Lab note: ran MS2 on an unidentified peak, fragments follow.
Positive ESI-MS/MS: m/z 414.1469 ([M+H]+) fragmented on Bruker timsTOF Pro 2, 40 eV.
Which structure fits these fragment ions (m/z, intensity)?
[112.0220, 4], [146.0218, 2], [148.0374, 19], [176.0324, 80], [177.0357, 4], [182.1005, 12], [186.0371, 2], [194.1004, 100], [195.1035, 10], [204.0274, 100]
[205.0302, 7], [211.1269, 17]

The [M+H]+ assignment implies a neutral mass of 414.1469 - 1.0073 = 413.1396 Da.
Candidates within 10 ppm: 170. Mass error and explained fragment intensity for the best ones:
C22H24FN3S2 +0.1 ppm, 100%
C18H21F2N3O6 -0.5 ppm, 100%
C14H20FN9O3S +0.6 ppm, 100%
C15H24N7O3PS -0.7 ppm, 100%
C19H22F3N3O2S +2.8 ppm, 100%
NOTE: C19H22F3N3O2S and C22H24FN3S2 tie on coverage -> reporting C19H22F3N3O2S (+2.8 ppm, RDBE 9)
Key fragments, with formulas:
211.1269 C11H19N2S+, loss of C8H4F3NO2
176.0324 C7H5F3NO+, loss of C12H18N2OS
148.0374 C6H5F3N+, loss of C13H18N2O2S
112.0220 C5H6NS+, loss of C14H17F3N2O2
Output: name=N-[2-(4-cyclohexyl-1,3-thiazol-2-yl)ethyl]-2-[2-oxo-3-(trifluoromethyl)-1,2-dihydropyridin-1-yl]acetamide; formula=C19H22F3N3O2S; smiles=O=C(Cn1cccc(C(F)(F)F)c1=O)NCCc1nc(C2CCCCC2)cs1
